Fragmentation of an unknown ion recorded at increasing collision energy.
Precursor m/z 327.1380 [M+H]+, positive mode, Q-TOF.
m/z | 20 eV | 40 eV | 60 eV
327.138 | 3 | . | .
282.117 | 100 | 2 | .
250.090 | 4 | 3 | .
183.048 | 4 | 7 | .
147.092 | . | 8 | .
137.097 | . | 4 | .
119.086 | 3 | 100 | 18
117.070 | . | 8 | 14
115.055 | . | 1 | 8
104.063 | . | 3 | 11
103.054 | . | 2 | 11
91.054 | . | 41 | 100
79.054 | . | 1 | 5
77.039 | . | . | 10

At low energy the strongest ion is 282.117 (C14H20NO3S+), but at high energy 91.054 (C7H7+) outgrows it.
{"fragments": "282.117 C14H20NO3S+; 119.086 C9H11+; 117.070 C9H9+; 104.063 C8H8+; 103.054 C8H7+; 91.054 C7H7+; 77.039 C6H5+", "formula": "C15H22N2O4S", "smiles": "C1C(OC)CC(C(N)=O)N1S(=O)(=O)c1cccc(C(C)C)c1"}
